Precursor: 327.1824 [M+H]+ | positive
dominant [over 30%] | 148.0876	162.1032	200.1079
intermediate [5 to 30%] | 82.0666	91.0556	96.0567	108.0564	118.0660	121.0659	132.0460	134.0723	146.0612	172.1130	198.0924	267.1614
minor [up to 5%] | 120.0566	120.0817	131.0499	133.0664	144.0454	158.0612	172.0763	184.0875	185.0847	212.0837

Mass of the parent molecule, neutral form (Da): 326.1743
Anyone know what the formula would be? C18H22N4O2
Precursor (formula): C18H23N4O2+
Fragment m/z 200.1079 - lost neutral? C5H9N3O
Detected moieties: amide; methoxy; benzene ring; piperidine
Identify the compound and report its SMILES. COC(C(=O)N1CCC(Nc2cccnn2)CC1)c1ccccc1
MS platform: Bruker timsTOF Pro 2
CE: 40 eV
CCS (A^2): 170.9
